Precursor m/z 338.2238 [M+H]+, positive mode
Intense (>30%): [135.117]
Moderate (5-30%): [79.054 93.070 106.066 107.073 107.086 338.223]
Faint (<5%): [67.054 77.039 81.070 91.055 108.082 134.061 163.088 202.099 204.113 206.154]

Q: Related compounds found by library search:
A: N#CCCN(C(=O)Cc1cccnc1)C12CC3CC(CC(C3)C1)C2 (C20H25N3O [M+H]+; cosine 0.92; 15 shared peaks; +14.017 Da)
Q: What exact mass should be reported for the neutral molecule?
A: 337.2154
Q: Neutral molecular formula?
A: C21H27N3O
Q: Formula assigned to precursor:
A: C21H28N3O+
Q: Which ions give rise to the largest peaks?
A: 135.117 C10H15+, 107.073 C7H9N+, 93.070 C7H9+
Q: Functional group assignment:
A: amide; nitrile; pyridine
Q: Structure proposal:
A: CC(C(=O)N(CCC#N)C12CC3CC(CC(C3)C1)C2)c1cccnc1
Q: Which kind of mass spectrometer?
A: Bruker timsTOF Pro 2
Q: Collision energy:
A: 40 eV
Q: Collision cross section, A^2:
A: 185.4
